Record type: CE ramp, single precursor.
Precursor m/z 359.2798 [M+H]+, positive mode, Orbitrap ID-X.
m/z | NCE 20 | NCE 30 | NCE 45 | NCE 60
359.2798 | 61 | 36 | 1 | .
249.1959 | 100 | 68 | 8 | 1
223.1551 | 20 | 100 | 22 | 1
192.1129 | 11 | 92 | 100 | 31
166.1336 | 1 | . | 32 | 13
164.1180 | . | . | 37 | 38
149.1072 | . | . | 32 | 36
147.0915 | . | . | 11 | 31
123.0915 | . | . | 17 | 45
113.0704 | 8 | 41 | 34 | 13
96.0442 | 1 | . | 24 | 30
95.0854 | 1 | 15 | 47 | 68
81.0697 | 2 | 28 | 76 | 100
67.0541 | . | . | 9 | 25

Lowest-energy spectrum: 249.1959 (C15H25N2O+) on top. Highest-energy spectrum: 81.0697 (C6H9+) on top.
Write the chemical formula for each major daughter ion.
249.1959 C15H25N2O+; 223.1551 C11H19N4O+; 192.1129 C10H14N3O+; 166.1336 C9H16N3+; 164.1180 C9H14N3+; 149.1072 C9H13N2+; 147.0915 C9H11N2+; 123.0915 C7H11N2+
Composition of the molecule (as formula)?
C21H34N4O
Predicted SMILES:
Cc1nn(C)c(C)c1C1C(NC2CCC3(CCCC3)CC2)CC(=O)N1C
